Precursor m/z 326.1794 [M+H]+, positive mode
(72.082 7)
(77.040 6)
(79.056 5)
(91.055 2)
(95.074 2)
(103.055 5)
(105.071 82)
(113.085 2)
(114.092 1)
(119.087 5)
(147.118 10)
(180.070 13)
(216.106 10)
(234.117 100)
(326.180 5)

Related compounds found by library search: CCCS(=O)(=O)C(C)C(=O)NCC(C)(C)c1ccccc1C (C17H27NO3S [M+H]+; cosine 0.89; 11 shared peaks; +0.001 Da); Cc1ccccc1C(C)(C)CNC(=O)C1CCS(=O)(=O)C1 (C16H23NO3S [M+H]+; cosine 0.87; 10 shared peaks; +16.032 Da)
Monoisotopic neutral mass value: 325.1712
Write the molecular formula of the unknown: C17H27NO3S
Connectivity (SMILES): Cc1ccccc1C(C)(C)CNC(=O)CS(=O)(=O)CC(C)C
Instrument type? Bruker timsTOF Pro 2
Energy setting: stepped 20/40/60 eV
